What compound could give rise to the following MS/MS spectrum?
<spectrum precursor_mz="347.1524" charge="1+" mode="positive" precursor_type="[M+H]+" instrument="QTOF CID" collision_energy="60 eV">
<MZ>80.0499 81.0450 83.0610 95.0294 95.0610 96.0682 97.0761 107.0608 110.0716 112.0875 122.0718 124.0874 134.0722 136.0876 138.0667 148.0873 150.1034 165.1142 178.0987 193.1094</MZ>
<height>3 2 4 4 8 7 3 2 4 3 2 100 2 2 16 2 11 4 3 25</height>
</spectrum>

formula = C17H19FN4O3
smiles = Cc1cc(N2CCC(NC(=O)COc3ccc(F)cc3)C2=O)n(C)n1
